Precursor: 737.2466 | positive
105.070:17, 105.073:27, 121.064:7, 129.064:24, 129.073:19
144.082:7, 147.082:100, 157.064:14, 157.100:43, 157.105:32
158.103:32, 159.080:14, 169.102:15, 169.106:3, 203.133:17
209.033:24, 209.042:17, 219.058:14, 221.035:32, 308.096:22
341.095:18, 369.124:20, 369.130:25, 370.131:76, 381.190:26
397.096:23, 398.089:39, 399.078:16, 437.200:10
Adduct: [2M+H]+
Neutral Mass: 368.1195
Formula: C20H20N2O3S
Smiles: N#Cc1cccc(S(=O)(=O)N2CCC3(CC2)OCCc2ccccc23)c1
Name: 3-({3,4-dihydrospiro[2-benzopyran-1,4'-piperidin]-1'-yl}sulfonyl)benzonitrile
Instrument: Bruker timsTOF Pro 2
Collision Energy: 60 eV
Ccs: 264.7
